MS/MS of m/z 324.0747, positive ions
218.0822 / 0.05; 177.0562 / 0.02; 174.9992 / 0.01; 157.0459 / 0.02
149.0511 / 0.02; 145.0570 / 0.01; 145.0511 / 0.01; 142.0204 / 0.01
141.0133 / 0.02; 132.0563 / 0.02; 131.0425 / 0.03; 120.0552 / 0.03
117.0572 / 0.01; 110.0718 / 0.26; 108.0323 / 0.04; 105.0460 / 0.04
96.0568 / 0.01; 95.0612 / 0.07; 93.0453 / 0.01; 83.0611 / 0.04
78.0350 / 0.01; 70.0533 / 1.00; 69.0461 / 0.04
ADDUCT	[M+H]+
NEUTRAL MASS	323.0664
CANDIDATE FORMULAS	C10H12F3N5O2S (+3.2 ppm), C11H13F3N3O3P (+8.5 ppm), C9H11F6N3O3 (-9.4 ppm), C10H18N3O5PS (-9.5 ppm); 75 CHNOPSFCl formulas within 10 ppm
FORMULA	C10H12F3N5O2S
RDBE	6
SMILES	O=S(=O)(Nc1c(C)n[nH]c1C)c1cn(C)nc1C(F)(F)F
NAME	N-(3,5-dimethyl-1H-pyrazol-4-yl)-1-methyl-3-(trifluoromethyl)-1H-pyrazole-4-sulfonamide
INSTRUMENT	Bruker timsTOF Pro 2
COLLISION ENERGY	60 eV
CCS	167.7
